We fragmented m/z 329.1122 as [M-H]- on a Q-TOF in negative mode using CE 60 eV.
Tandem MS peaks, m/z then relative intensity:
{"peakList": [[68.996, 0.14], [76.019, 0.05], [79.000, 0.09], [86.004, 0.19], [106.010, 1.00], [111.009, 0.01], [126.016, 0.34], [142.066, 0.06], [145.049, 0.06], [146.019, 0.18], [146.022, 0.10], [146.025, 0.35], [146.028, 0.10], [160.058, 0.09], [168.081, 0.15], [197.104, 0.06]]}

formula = C15H17F3N2O3
groups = carboxylic acid, amide, pyridine, piperidine, trifluoromethyl
smiles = O=C(O)CCC1CCCN(C(=O)c2ncccc2C(F)(F)F)C1
